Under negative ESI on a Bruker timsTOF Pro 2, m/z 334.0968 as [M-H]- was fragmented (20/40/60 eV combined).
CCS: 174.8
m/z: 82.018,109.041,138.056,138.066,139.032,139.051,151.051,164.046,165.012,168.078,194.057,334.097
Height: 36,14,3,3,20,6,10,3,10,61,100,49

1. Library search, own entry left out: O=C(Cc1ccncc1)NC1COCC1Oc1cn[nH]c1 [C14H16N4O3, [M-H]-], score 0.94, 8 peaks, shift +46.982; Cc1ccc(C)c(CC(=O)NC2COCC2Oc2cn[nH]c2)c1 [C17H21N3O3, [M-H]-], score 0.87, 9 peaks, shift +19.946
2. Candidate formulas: C13H21NO7S (+0.6 ppm), C16H18ClN3O3 (+1.2 ppm), C15H18N3O4P (+1.7 ppm), C11H18FN5O4S (-6.8 ppm); 72 CHNOPSFCl formulas within 10 ppm
3. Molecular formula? C16H18ClN3O3
4. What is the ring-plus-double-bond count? 9
5. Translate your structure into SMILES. Cc1cccc(CC(=O)NC2COCC2Oc2cn[nH]c2)c1Cl
6. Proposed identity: 2-(2-chloro-3-methylphenyl)-N-[(3S,4S)-4-(1H-pyrazol-4-yloxy)oxolan-3-yl]acetamide
